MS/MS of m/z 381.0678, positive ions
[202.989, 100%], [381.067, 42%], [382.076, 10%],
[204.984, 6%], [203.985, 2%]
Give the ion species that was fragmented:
[M+Na]+
Monoisotopic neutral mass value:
358.0776
Formula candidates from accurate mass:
C21H14N2O2S (+2.7 ppm), C15H16F2N2O4S (-3.6 ppm), C10H20ClN4O6P (-6.5 ppm), C11H15F4N4O3P (-9.0 ppm), C18H16Cl2N4 (+9.4 ppm); 134 CHNOPSFCl formulas within 10 ppm
Write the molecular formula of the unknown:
C21H14N2O2S
What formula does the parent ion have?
C21H14N2NaO2S+
Main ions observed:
202.989 C7H4N2NaO2S+
Output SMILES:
O=C1C2C3c4ccccc4C(c4ccccc43)C2C(=O)N1c1nccs1
MS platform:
Bruker timsTOF Pro 2
CE:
20/40 eV combined
CCS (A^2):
187.7
